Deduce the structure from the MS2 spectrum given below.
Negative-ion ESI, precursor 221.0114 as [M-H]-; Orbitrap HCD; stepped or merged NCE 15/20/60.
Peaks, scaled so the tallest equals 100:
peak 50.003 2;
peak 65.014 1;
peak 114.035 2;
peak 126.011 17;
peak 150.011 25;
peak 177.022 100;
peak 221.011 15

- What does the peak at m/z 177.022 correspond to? C9H6ClN2-
- Can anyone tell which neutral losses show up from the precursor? CO2 (carbon dioxide) to 177.022
- Based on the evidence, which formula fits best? C10H7ClN2O2
- How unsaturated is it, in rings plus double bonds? 8
- Structural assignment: O=C(O)c1cnn(-c2ccc(Cl)cc2)c1
